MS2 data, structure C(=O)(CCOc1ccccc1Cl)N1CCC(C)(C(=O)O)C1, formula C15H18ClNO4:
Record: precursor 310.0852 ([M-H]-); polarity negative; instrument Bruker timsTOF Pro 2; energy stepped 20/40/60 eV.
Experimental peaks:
126.995 ... 999 <C6H4ClO->,
138.092 ... 90 <C8H12NO->,
182.082 ... 577 <C9H12NO3->,
310.085 ... 39 <C15H17ClNO4->
Collision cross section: 172.3
